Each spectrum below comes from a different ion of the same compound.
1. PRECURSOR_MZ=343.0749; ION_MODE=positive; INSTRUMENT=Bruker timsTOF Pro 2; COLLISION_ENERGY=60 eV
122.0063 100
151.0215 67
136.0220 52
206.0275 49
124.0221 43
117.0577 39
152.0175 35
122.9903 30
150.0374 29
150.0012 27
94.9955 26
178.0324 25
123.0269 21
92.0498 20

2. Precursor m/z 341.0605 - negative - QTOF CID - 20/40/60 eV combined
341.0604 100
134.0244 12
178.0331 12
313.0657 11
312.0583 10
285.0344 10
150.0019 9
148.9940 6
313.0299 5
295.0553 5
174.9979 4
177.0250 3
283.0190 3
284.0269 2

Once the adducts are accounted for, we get 342.0676 from 343.0749 as [M+H]+, 342.0678 from 341.0605 as [M-H]-.
FORMULA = C17H14N2O4S
FRAGMENTS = from the [M-H]- precursor, 313.0657 C16H13N2O3S-, 312.0583 C16H12N2O3S-, 285.0344 C14H9N2O3S-, 178.0331 C9H8NOS-, 134.0244 C7H4NO2-
SMILES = O=C1CCSc2ccc(C(=O)Nc3ccc4c(c3)OCO4)cc2N1
